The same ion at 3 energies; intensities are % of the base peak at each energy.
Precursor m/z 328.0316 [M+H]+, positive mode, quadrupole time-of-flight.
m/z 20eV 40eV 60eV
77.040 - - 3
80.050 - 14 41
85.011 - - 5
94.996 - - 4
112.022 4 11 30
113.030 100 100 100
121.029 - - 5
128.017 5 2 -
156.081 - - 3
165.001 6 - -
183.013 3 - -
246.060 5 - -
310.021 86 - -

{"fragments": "310.021 C13H12NO4S2+; 113.030 C5H7NS+; 112.022 C5H6NS+", "formula": "C13H13NO5S2", "smiles": "Cc1cc(C(=O)O)c(O)c(S(=O)(=O)Nc2cscc2C)c1"}
